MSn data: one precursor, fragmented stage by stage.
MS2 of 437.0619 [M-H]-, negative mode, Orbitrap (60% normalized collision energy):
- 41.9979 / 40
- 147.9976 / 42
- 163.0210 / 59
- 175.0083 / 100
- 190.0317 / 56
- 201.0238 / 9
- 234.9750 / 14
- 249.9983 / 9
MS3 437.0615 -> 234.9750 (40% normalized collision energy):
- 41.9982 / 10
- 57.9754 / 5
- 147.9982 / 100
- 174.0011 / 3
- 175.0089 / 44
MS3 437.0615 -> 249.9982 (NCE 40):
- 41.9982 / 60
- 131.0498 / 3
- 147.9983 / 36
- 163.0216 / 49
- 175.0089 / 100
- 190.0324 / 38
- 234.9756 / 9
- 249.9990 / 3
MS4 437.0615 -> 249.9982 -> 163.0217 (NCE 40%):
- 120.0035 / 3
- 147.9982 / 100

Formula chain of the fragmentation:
C22H17N2O4S2- -(C12H12NO2)-> C10H5NO2S2-
Q: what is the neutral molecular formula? C22H18N2O4S2. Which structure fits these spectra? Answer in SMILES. COc1ccc(C2c3sc(=O)[nH]c3SC3C(=O)N(c4ccc(C)cc4)C(=O)C32)cc1.
